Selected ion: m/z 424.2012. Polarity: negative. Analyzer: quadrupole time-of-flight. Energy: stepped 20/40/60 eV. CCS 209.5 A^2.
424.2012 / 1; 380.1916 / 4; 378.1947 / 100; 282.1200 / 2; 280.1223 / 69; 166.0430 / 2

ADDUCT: [M+HCOO]-
FORMULA: C20H30ClN3O2
FRAGMENTS: 378.1947 C20H29ClN3O2-, 280.1223 C14H19ClN3O-
SMILES: CC(C)CCC(=O)NCC(=O)NC1CCN(Cc2ccc(Cl)cc2)CC1
NAME: N-[({1-[(4-chlorophenyl)methyl]piperidin-4-yl}carbamoyl)methyl]-4-methylpentanamide
